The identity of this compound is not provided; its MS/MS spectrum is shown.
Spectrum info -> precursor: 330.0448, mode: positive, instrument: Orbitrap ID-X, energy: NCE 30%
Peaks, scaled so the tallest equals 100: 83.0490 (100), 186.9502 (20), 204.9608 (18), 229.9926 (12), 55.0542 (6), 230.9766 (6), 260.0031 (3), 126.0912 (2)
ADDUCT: [M+H]+
FORMULA: C12H16BrN3O3
SMILES: Cn1cc(Br)c(C(=O)N2CCOC3(CCOC3)C2)n1
